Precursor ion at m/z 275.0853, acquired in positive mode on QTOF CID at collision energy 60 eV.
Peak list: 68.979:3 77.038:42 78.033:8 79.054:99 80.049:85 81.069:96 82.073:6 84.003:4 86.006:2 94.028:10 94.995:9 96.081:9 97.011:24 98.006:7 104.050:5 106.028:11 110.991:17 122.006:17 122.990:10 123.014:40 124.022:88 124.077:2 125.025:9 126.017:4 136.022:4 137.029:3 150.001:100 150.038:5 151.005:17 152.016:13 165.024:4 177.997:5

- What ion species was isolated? [M+H]+
- Anyone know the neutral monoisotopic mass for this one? 274.0776
- Suggest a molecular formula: C14H14N2O2S
- Can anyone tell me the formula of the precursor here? C14H15N2O2S+
- Chemical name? 2-[2-(furan-2-yl)-1,3-thiazole-5-carbonyl]-2-azabicyclo[2.2.1]heptane
- Structure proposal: O=C(c1cnc(-c2ccco2)s1)N1CC2CCC1C2
